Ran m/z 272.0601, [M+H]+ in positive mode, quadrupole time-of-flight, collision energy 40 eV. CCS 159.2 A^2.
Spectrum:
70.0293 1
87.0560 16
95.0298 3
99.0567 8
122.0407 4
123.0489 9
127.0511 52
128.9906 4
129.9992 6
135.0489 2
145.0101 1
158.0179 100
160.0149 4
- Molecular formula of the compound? C11H11ClFN3O2
- Give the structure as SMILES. C1CN(C(=O)CNc2ccc(F)c(Cl)c2)C(=O)N1
